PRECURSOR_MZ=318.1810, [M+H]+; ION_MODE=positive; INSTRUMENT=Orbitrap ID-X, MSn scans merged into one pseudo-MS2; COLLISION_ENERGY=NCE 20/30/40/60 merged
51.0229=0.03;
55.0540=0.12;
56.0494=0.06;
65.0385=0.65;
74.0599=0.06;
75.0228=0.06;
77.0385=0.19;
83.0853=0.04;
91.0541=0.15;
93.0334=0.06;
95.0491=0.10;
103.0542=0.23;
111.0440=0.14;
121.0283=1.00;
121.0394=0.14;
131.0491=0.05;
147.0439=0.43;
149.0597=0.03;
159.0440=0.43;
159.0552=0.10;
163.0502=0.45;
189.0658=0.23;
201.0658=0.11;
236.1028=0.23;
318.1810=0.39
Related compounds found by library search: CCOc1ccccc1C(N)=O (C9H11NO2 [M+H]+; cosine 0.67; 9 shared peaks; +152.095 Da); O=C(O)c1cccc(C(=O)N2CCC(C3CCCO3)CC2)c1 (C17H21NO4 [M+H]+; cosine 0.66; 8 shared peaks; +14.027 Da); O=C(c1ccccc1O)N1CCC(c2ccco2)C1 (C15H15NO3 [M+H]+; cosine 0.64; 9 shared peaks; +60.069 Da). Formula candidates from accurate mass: C17H23N3O3 (-0.7 ppm), C8H25FN7O3P (-1.0 ppm), C14H27ClF3NO (+1.3 ppm), C12H24ClN7O (+2.0 ppm), C10H23N9OS (-2.8 ppm); 14 CHNOPSFCl formulas within 5 ppm. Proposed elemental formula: C17H23N3O3. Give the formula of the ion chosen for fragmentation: C17H24N3O3+. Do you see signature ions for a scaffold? 77.0385 = phenyl. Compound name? 1-(cyclohexylamino)-3-[4-(1,3,4-oxadiazol-2-yl)phenoxy]propan-2-ol. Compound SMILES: OC(CNC1CCCCC1)COc1ccc(-c2nnco2)cc1.
